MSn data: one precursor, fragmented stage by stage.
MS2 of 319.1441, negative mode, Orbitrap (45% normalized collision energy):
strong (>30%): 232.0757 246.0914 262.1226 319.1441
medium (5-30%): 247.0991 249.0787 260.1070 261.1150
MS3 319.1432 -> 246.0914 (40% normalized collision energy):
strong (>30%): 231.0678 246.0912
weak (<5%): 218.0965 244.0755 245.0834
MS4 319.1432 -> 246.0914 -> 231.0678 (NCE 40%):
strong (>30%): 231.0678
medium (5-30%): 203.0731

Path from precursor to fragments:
C20H19N2O2- -(C3H7NO)-> C17H12NO- -(CH3)-> C16H9NO-
Adduct: [M-H]-
Formula: C20H20N2O2
Smiles: COc1cccc(-c2[nH]c3ccccc3c2C2CCC(=O)N2C)c1
